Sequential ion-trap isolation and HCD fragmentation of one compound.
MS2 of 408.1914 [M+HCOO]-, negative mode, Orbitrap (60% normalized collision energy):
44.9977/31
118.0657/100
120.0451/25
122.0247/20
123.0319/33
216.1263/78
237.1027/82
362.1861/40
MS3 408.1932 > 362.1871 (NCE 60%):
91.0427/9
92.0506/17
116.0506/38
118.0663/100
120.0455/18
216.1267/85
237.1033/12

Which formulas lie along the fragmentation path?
C23H26N3O4- -(CH2O2)-> C22H24N3O2-
- Chemical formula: C22H25N3O2
- Give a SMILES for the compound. O=C(CCC1CCNC1)Nc1ccc(C(=O)N2CCc3ccccc32)cc1
